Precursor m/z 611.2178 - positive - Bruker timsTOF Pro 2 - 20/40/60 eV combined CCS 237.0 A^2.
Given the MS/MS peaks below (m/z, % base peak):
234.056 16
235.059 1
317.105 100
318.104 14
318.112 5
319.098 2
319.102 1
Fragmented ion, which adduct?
[2M+Na]+
What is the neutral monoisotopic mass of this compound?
294.1150
Formula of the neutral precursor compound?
C13H18N4O2S
Structure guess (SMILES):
Cc1ccc(C)c(S(=O)(=O)NC(C)c2nncn2C)c1
